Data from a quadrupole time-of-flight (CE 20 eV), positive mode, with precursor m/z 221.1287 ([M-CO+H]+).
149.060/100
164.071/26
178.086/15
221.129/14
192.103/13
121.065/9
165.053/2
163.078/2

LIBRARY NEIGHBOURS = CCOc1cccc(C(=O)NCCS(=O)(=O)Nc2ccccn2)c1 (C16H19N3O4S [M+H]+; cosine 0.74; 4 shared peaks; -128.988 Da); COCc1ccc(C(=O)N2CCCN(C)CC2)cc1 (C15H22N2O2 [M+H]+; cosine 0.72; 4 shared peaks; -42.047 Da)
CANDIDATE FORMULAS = C13H16N2O3 (+1.0 ppm), C7H17N6O2P (+5.1 ppm), C11H21O4P (-5.7 ppm), C13H19ClF2 (+8.1 ppm); 11 CHNOPSFCl formulas within 10 ppm
FORMULA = C13H16N2O3
GROUPS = ester; lactam; methoxy; tertiary amine; benzene ring; piperazine
SMILES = COC(=O)c1ccc(CN2CCNC(=O)C2)cc1
